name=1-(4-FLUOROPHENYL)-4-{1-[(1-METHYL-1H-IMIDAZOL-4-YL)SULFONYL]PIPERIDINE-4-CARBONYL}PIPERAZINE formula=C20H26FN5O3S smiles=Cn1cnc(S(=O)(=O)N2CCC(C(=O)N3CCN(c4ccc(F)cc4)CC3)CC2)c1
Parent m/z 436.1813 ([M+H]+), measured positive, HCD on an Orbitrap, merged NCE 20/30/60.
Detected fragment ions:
436.1807; 100 (C20H27FN5O3S+) | 256.0751; 89 (C10H14N3O3S+) | 228.0802; 77 (C9H14N3O2S+) | 181.1136; 23 (C10H14FN2+) | 174.0333; 63 (C5H8N3O2S+) | 163.0172; 81 | 113.0167; 15 | 82.0650; 18 (C5H8N+).
